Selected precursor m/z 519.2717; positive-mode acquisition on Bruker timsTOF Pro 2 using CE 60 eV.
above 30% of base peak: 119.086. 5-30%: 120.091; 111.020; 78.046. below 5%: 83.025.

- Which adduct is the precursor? [2M+H]+
- Formula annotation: C14H17N3O2
- Main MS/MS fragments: 119.086 C9H11+; 111.020 C4H3N2O2+; 83.025 C3H3N2O+
- Structure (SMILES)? Cc1cccc(C)c1CN(C)C(=O)c1nc(C)no1
